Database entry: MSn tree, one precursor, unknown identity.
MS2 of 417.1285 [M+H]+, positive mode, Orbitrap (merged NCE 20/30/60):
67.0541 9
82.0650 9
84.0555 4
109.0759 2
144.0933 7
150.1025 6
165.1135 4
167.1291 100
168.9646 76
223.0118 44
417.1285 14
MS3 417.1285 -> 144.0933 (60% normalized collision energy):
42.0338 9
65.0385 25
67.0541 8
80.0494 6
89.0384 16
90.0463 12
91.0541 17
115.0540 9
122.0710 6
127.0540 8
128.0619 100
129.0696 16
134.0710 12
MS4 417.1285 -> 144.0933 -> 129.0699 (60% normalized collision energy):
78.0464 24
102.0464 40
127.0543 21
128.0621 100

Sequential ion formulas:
C20H26BrN4O+ -(C9H14BrN4O)-> C11H12+ -(CH3)-> C10H9+
FORMULA	C20H25BrN4O
SMILES	Cn1cnnc1C1CCN(C(=O)C2(c3cccc(Br)c3)CCCC2)CC1
